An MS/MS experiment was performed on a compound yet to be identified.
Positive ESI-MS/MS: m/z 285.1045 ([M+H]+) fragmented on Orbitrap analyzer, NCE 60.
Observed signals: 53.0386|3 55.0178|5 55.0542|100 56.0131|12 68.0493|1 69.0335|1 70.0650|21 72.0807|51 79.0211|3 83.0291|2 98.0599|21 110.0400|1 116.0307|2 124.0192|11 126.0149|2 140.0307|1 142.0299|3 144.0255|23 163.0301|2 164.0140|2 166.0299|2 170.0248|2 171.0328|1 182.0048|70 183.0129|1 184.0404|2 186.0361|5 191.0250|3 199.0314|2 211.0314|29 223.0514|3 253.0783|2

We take [M+H]+, so the intact neutral weighs 285.1045 - 1.0073 = 284.0972 Da.
5 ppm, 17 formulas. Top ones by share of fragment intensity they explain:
C13H14F2N2O3 -0.1 ppm, 99%
C8H20N4O3S2 -1.6 ppm, 95%
C8H15ClF2N6O +2.9 ppm, 89%
C7H15F2N6O2P +3.5 ppm, 95%
Evidence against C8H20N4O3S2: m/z 223.0514 is matched only by C10H8FN2O3+ from C13H14F2N2O3.
C13H14F2N2O3 is favoured by the fragmentation data (-0.1 ppm; RDBE 7).
Working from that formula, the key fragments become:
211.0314 C9H5F2N2O2+, loss of C4H10O
182.0048 C8H2F2NO2+, loss of C5H13NO
144.0255 C6H4F2NO+, loss of C7H11NO2
98.0599 C5H8NO+, loss of C8H7F2NO2
72.0807 C4H10N+, loss of C9H5F2NO3
70.0650 C4H8N+, loss of C9H7F2NO3; pyrrolinium (proline/pyrrolidine immonium)
56.0131 C2H2NO+, loss of C11H13F2NO2
55.0542 C4H7+, loss of C9H8F2N2O3
55.0178 C3H3O+, loss of C10H12F2N2O2
Substructures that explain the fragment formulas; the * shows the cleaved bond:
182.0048 *C(=O)Nc1ccc(F)c(C(*)=O)c1F
98.0599 *C(=O)N1CCCC1
72.0807 *N1CCCC1
70.0650 *N1CCCC1
Answer: C13H14F2N2O3, COC(=O)c1c(F)ccc(NC(=O)N2CCCC2)c1F
